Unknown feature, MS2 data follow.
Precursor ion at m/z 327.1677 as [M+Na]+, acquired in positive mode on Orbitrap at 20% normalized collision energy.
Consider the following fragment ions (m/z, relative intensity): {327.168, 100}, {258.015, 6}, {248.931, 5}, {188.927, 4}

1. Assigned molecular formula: C17H24N2O3
2. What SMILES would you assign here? COCCNC(=O)c1cccc(NC(=O)C2CCCCC2)c1
